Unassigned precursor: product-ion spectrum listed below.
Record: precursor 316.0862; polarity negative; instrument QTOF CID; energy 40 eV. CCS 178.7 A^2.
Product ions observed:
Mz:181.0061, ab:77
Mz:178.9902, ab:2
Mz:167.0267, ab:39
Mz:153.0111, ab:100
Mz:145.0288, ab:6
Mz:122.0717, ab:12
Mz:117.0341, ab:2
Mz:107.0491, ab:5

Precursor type [M-H]-; M(neutral) = 316.0862 + 1.0073 = 317.0935 Da.
Accurate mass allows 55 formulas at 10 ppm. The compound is C16H16ClN3O2 (+1.2 ppm, 10 rings plus double bonds).
Fragment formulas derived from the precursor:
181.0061 C9H6ClO2-, loss of C7H9N3
167.0267 C9H8ClO-, loss of C7H7N3O
153.0111 C8H6ClO-, loss of C8H9N3O
145.0288 C9H5O2-, loss of C7H10ClN3
122.0717 C6H8N3-, loss of C10H7ClO2
107.0491 C7H7O-, loss of C9H8ClN3O
Output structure CCc1ncc(NC(=O)C2COc3ccc(Cl)cc3C2)cn1, formula C16H16ClN3O2.
A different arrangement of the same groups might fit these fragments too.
